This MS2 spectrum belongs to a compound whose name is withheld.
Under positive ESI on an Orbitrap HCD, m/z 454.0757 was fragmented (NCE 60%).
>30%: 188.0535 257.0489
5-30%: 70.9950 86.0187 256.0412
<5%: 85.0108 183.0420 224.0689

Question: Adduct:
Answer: [M+H]+
Question: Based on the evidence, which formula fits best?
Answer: C21H18F3NO3S2
Question: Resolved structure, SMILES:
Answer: c1(C)nc(-c2ccc(C(F)(F)F)cc2)sc1CSc1ccc(OCC(=O)O)c(C)c1
